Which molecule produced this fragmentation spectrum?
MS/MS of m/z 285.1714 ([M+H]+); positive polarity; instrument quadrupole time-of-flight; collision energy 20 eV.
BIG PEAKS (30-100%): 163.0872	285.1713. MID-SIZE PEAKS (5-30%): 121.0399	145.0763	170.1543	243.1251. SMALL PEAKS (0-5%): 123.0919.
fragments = 243.1251 C13H15N4O+, 163.0872 C9H11N2O+, 145.0763 C9H9N2+, 123.0919 C7H11N2+, 121.0399 C6H5N2O+
neutral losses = C3H6 (propene) to 243.1251
formula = C16H20N4O
smiles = CC(C)Nc1ncccc1C(=O)NC(C)c1ccncc1
